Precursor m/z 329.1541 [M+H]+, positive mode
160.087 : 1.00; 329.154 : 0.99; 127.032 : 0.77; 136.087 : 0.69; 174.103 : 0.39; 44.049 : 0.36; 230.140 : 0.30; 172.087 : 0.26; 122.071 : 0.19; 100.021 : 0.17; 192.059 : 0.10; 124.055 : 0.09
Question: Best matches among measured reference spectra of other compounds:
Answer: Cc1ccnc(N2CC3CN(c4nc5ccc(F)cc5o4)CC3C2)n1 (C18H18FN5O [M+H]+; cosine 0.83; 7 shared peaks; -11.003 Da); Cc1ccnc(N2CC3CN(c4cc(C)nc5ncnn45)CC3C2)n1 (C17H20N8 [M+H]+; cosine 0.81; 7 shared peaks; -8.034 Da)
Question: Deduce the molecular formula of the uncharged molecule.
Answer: C16H20N6S
Question: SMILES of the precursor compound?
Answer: Cc1ccnc(N2CC3CN(c4nc(C5CC5)ns4)CC3C2)n1
Question: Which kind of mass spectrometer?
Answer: Orbitrap ID-X
Question: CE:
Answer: NCE 45
